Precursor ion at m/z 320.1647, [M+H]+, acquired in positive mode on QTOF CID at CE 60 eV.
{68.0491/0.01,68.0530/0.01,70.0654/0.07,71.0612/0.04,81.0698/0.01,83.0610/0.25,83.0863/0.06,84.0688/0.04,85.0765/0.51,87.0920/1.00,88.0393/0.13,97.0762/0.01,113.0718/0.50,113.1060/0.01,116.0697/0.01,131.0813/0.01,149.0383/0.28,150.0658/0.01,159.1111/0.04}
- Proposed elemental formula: C13H25N3O4S
- State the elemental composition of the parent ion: C13H26N3O4S+
- From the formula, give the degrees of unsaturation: 3
- Substructures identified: sulfonamide; carbamate; piperazine
- Annotation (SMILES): O=S(=O)(NC1CCCCC1)N1CCN(C(=O)OCC)CC1
